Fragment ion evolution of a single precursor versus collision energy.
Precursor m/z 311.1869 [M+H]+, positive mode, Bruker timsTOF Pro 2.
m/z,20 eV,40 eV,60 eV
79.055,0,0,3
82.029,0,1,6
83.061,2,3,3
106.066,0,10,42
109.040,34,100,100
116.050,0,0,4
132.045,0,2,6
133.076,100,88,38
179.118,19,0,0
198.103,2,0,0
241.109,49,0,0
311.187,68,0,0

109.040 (C5H5N2O+) becomes the base peak at high energy, while 133.076 (C8H9N2+) holds that role at low energy.
Q: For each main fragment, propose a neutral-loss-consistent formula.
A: 241.109 C13H13N4O+, 179.118 C10H15N2O+, 133.076 C8H9N2+, 109.040 C5H5N2O+, 106.066 C7H8N+
Q: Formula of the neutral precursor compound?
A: C18H22N4O
Q: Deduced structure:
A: CCC(CC)n1ncc(C(=O)Nc2ccccc2CC#N)c1C
